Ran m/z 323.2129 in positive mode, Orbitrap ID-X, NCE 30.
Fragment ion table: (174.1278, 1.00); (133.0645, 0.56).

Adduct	[M+H]+
Neutral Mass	322.2045
Formula	C21H26N2O
Smiles	Cc1ccc(C(=O)NCCc2ccc3c(c2)CCCN3C)cc1C
